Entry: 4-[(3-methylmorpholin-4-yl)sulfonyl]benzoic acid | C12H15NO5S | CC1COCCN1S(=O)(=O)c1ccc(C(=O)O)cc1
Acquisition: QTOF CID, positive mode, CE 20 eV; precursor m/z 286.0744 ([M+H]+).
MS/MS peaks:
(84.081 7) <C5H10N+>;
(86.060 14) <C4H8NO+>;
(100.075 7) <C5H10NO+>;
(101.084 14) <C5H11NO+>;
(121.029 17) <C7H5O2+>;
(149.036 6);
(184.991 36) <C7H5O4S+>;
(228.033 100) <C9H10NO4S+>;
(230.030 7);
(268.063 4) <C12H14NO4S+>;
(286.075 18) <C12H16NO5S+>
